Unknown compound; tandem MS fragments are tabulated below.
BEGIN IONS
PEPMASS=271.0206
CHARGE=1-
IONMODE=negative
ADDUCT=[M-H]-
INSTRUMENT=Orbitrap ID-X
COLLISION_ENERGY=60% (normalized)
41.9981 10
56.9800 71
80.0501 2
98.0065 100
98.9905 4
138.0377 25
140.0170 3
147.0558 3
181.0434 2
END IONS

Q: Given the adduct [M-H]-, what is the neutral mass? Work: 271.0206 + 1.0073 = 272.0279 Da.
Filtering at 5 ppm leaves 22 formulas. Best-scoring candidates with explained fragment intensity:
C7H10F2N2O5S +0.1 ppm, 98%
C10H12N2O3S2 -3.9 ppm, 100%
C10H9FN2O4S +4.3 ppm, 99%
C7H14Cl2N4OS +4.9 ppm, 99%
Flag: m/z 181.0434 has no C10H9FN2O4S-derived formula; C10H12N2O3S2 gives C8H9N2OS-.
Best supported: C10H12N2O3S2, mass error -3.9 ppm, RDBE 6.
Can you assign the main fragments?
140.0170 C6H6NOS-, loss of C4H5NO2S
98.9905 C4H3OS-, loss of C6H8N2O2S
98.0065 C4H4NS-, loss of C6H7NO3S
56.9800 C2HS-, loss of C8H10N2O3S
41.9981 CNO-, loss of C9H11NO2S2; cyanate
The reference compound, Cc1nc(C(=O)NC2(C(=O)O)CCSC2)cs1, has the formula C10H12N2O3S2.
